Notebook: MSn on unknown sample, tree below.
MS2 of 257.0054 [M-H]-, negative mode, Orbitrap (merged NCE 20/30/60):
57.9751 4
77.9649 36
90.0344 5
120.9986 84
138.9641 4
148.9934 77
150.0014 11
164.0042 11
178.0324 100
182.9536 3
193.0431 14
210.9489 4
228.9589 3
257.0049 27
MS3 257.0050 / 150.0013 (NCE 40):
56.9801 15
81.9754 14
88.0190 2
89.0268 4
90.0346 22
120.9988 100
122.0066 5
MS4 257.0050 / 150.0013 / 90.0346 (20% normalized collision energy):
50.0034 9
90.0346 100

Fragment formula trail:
C9H9N2O3S2-, minus C2H5NO2S gives C7H4NOS-, minus COS gives C6H4N-
Question: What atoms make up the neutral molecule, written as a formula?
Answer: C9H10N2O3S2
Question: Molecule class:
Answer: Benzothiazoles
Question: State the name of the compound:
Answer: ethoxzolamide
Question: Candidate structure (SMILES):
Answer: CCOc1ccc2nc(S(N)(=O)=O)sc2c1
